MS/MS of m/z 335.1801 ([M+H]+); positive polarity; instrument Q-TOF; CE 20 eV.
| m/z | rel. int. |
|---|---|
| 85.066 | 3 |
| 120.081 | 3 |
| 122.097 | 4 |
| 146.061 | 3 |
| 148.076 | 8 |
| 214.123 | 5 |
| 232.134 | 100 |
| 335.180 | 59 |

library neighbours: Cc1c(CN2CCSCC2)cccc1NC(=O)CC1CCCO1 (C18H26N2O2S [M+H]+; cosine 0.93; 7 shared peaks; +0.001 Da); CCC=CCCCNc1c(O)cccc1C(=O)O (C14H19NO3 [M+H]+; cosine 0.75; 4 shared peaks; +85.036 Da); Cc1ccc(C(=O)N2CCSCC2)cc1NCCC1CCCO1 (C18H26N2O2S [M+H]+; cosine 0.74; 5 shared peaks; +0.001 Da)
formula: C18H26N2O2S
fragments: 232.134 C14H18NO2+, 214.123 C14H16NO+, 148.076 C9H10NO+
smiles: Cc1ccc(CN2CCSCC2)cc1NC(=O)CC1CCCO1
